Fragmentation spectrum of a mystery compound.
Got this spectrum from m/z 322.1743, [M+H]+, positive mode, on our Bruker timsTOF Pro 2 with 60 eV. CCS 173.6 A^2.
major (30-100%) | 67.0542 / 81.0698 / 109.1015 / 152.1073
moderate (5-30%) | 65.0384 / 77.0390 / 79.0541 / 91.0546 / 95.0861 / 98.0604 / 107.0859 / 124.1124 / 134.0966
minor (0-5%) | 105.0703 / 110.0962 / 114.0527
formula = C14H22F3N3O2
smiles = C1CCCC2CCN(C(=O)NCC(=O)N(C)CC(F)(F)F)C12
name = N-methyl-2-[(octahydro-1H-indole-1-carbonyl)amino]-N-(2,2,2-trifluoroethyl)acetamide
